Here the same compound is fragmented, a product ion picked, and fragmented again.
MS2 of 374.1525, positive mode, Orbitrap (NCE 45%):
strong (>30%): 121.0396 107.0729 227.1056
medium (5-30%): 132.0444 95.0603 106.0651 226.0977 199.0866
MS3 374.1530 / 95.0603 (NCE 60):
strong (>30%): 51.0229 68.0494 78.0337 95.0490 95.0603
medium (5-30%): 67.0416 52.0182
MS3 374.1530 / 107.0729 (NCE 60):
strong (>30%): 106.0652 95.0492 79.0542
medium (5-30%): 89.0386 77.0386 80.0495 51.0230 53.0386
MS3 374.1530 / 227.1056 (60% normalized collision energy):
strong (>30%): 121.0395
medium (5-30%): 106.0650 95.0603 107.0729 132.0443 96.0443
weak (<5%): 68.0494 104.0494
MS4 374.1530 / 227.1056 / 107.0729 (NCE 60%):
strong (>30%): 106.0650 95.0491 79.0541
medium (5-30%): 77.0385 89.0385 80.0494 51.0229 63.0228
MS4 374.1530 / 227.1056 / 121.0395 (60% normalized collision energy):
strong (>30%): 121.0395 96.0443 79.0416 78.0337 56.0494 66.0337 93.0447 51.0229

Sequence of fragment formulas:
C19H24N3O3S+, minus C14H17NO3S gives C5H7N2+
C19H24N3O3S+, minus C12H15N2O3S gives C7H9N+
adduct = [M+H]+
formula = C19H23N3O3S
smiles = O=C(Nc1cccnc1)Nc1cccc(CS(=O)(=O)C2CCCCC2)c1
